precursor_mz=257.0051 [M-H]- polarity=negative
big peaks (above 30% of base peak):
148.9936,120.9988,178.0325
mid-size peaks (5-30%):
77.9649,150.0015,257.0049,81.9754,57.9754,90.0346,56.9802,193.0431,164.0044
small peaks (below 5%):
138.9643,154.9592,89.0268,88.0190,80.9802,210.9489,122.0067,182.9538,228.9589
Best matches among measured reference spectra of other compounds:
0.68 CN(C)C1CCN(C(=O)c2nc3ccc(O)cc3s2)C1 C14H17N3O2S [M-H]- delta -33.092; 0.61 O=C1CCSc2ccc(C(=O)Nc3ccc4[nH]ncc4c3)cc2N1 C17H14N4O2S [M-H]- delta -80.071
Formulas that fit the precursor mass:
C6H8F2N2O5S (+0.7 ppm), C14H4F2O3 (-1.8 ppm), C9H10N2O3S2 (-3.5 ppm); 20 CHNOPSFCl formulas within 5 ppm
Elemental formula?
C9H10N2O3S2
SMILES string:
CCOc1ccc2nc(S(N)(=O)=O)sc2c1
Structure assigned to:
ethoxzolamide
MS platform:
Orbitrap ID-X, MSn scans merged into one pseudo-MS2
Energy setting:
stepped or merged NCE 20/30/40/60
